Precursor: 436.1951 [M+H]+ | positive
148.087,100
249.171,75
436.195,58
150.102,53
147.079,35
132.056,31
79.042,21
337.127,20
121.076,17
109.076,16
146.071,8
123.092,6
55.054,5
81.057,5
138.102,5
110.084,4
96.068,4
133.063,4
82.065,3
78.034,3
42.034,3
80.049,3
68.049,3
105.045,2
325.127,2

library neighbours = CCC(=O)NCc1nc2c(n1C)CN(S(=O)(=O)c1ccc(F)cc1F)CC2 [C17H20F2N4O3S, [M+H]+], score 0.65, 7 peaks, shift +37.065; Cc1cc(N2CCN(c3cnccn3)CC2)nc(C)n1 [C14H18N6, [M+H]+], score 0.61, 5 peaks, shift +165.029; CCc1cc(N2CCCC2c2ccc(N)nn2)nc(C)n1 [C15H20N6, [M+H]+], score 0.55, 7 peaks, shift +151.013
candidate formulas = C15H26FN7O7 (+0.1 ppm), C21H24F3N5O2 (-0.9 ppm), C12H26F4N9O2P (-1.1 ppm), C18H30F5NO3S (+2.7 ppm), C18H33N3O5S2 (+3.8 ppm); 71 CHNOPSFCl formulas within 5 ppm
formula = C21H24F3N5O2
smiles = Cn1c(CNC(=O)C2CCC2)nc2c1CN(C(=O)Nc1ccc(C(F)(F)F)cc1)CC2
instrument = Orbitrap ID-X, MSn scans merged into one pseudo-MS2
collision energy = stepped or merged NCE 20/30/40/60
